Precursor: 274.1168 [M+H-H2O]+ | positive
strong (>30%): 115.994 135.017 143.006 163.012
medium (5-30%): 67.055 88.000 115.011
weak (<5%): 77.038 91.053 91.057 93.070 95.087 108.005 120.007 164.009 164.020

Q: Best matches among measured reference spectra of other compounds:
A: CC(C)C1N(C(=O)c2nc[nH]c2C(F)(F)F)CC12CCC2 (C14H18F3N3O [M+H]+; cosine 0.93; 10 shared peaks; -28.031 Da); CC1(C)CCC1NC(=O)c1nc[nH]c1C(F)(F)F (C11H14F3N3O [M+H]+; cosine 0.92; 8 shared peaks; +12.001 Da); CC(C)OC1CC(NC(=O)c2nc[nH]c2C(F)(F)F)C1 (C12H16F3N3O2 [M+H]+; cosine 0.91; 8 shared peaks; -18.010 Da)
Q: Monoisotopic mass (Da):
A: 291.1195
Q: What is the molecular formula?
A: C12H16F3N3O2
Q: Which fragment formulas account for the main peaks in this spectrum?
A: 163.012 C5H2F3N2O+; 143.006 C5HF2N2O+; 135.017 C4H2F3N2+; 115.011 C4HF2N2+; 67.055 C5H7+
Q: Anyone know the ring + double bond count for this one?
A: 5
Q: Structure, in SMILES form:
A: O=C(NCC1CCCCC1O)c1nc[nH]c1C(F)(F)F
Q: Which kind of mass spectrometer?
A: Bruker timsTOF Pro 2
Q: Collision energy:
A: 60 eV
Q: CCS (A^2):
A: 152.1
